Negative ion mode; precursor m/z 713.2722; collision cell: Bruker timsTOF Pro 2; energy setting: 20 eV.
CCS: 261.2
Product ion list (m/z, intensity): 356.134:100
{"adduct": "[2M-H]-", "neutral_mass": "357.1401", "formula": "C18H17F2N5O", "rdbe": "12"}
